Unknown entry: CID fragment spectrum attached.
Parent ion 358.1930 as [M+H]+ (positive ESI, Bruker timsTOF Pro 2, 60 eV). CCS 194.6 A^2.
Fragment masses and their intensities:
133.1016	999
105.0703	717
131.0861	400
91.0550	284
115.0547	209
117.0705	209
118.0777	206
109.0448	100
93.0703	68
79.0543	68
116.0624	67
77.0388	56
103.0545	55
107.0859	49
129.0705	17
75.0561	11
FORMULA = C20H24FN3O2
SMILES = CC(NC(=O)CNC(=O)NCc1ccc(F)cc1)c1cc(C)ccc1C
NAME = N-[1-(2,5-dimethylphenyl)ethyl]-2-({[(4-fluorophenyl)methyl]carbamoyl}amino)acetamide
